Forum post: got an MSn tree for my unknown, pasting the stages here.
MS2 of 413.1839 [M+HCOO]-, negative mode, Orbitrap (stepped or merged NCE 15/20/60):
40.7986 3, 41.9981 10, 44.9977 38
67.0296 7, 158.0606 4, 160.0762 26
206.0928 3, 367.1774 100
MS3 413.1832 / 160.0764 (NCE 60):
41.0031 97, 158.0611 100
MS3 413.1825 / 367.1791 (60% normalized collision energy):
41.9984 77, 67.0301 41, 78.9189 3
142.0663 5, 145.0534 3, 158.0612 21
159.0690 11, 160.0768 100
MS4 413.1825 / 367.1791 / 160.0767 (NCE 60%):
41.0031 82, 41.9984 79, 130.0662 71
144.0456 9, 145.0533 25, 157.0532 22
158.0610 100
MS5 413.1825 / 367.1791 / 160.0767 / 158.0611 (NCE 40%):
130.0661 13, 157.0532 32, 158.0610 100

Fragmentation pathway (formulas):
C21H25N4O5-, minus C11H15N3O4 gives C10H10NO-
C21H25N4O5-, minus CH2O2 gives C20H23N4O3-, minus C10H13N3O2 gives C10H10NO-, minus H2 gives C10H8NO-
What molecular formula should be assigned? C20H24N4O3. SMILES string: O=C1CCc2cc(CC(=O)NC3CC(Cn4cccn4)CC3O)ccc2N1.
